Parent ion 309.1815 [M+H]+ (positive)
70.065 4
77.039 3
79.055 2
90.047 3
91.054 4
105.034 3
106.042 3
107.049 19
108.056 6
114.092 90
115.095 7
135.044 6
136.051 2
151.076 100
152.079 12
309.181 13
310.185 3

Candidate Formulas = C16H24N2O4 (+2.0 ppm), C14H26F2N2OS (+2.7 ppm), C15H27F2O2P (+8.3 ppm); 23 CHNOPSFCl formulas within 10 ppm
Formula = C16H24N2O4
Fragments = 151.076 C9H11O2+, 135.044 C8H7O2+, 114.092 C6H12NO+, 107.049 C7H7O+, 91.054 C7H7+
Smiles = COc1ccc(CNC(=O)C(C)N2CCOCC2)cc1OC
Name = N-[(3,4-dimethoxyphenyl)methyl]-2-(morpholin-4-yl)propanamide
Instrument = Bruker timsTOF Pro 2
Collision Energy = 20/40/60 eV combined
Ccs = 179.5
